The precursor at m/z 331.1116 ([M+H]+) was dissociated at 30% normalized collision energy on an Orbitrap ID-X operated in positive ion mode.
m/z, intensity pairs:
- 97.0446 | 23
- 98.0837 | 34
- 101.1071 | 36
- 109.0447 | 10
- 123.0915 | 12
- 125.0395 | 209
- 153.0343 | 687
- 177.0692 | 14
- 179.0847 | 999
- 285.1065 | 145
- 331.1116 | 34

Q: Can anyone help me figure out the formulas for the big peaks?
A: 285.1065 C13H18FN2O2S+; 179.0847 C6H15N2O2S+; 153.0343 C8H6FO2+; 125.0395 C7H6FO+; 101.1071 C5H13N2+
Q: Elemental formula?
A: C14H19FN2O4S
Q: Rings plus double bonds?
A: 6
Q: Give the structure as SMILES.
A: CS(=O)(=O)N1CCCN(C(C(=O)O)c2ccc(F)cc2)CC1
